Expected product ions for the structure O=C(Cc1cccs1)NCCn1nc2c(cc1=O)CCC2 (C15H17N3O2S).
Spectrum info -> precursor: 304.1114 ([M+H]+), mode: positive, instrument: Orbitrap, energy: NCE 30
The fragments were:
97.0107:4 125.0054:4 137.0708:4 163.0865:55 168.0477:100 180.1131:10 304.1115:5
